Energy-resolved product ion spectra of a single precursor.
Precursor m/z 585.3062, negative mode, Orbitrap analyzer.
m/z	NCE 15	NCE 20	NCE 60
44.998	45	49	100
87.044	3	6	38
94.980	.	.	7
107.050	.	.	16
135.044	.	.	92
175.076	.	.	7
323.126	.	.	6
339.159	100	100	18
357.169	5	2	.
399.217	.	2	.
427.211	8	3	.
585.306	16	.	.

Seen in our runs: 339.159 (C21H23O4-) tops the low-energy scan, 44.998 (CHO2-) tops the high-energy scan.
What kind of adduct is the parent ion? [M+HCOO]-
Empirical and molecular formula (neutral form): C32H44O7
Ontology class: Steroids and steroid derivatives / Pregnane steroids
Molecular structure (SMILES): CC(C)C(=O)OCC(=O)C12OC(C3CCCCC3)OC1CC1C3CCC4=CC(=O)C=CC4(C)C3C(O)CC12C
Any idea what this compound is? Ciclesonide
